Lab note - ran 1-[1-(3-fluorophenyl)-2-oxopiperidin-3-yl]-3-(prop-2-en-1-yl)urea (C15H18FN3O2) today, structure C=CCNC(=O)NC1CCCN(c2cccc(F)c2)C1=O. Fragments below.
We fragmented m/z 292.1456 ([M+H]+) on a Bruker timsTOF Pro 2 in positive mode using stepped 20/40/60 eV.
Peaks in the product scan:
mz,intensity,formula
181.098,100,C9H13N2O2+
139.051,24,C6H7N2O2+
70.066,18,C4H8N+
292.146,14,C15H19FN3O2+
138.092,11,
98.061,7,C5H8NO+
153.103,5,
84.045,5,C4H6NO+
164.087,3,C10H11FN+
150.093,3,
68.050,2,C4H6N+
110.097,2,
Collision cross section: 167.3
